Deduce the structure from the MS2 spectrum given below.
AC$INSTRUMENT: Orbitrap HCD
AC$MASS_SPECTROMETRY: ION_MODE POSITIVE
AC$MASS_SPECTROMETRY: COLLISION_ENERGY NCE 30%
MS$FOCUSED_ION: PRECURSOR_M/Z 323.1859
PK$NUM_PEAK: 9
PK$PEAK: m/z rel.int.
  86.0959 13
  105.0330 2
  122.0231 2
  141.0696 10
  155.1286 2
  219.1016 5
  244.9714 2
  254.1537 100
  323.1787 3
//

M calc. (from [M+H]+): 323.1859 - 1.0073 = 322.1786 Da
How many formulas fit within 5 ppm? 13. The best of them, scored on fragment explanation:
C11H26N6O3S -0.3 ppm, 88%
C9H20F2N10O -1.0 ppm, 92%
C19H22N4O -2.3 ppm, 93%
C19H22N4O was retained as the molecular formula: -2.3 ppm, RDBE 11, best fragment agreement.
Fragments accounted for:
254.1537 C17H20NO+, loss of C2H3N3
141.0696 C11H9+, loss of C8H14N4O
86.0959 C5H12N+, loss of C14H11N3O
Formula C19H22N4O - structure CC(C)C(Cn1ccnn1)NC(=O)Cc1cccc2ccccc12.
